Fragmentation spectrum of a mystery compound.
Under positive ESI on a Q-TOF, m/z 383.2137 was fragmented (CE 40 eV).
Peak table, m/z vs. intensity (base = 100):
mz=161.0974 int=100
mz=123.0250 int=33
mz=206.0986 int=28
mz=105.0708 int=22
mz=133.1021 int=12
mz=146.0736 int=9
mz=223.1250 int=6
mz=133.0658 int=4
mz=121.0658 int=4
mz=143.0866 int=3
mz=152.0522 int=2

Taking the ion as [M+H]+, the neutral mass is 383.2137 - 1.0073 = 382.2064 Da.
Within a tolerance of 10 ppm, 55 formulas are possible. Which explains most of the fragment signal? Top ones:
C16H27FN8S +0.2 ppm, 100%
C20H28F2N2O3 -1.0 ppm, 100%
C23H27FN2O2 +2.0 ppm, 100%
C13H25F3N8O2 +3.1 ppm, 100%
No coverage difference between C23H27FN2O2 and C16H27FN8S was observed; formula = C23H27FN2O2 (+2.0 ppm, RDBE 11).
Peak-by-peak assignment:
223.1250 C12H16FN2O+, loss of C11H12O
206.0986 C12H13FNO+, loss of C11H15NO
123.0250 C7H4FO+, loss of C16H24N2O
It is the C23H27FN2O2 compound drawn as Cc1ccc2c(c1)C(NC1CCN(C(=O)c3ccccc3F)CC1)CCCO2.
